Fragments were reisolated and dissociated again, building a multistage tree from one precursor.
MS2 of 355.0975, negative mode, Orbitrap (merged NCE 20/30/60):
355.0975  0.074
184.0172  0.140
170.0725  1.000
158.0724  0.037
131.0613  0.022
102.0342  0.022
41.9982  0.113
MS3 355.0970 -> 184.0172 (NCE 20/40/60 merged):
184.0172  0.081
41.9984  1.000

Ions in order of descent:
C18H16ClN4O2- -(C10H9N3)-> C8H7ClNO2-
{"adduct": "[M-H]-", "formula": "C18H17ClN4O2", "smiles": "COc1cc(Cl)cc(C(=O)NCCc2cnn(-c3ccccc3)n2)c1"}
